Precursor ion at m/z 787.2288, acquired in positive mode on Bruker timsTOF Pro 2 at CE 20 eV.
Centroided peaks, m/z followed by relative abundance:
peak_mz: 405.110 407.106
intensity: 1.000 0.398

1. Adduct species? [2M+Na]+
2. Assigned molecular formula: C20H19ClN4O2
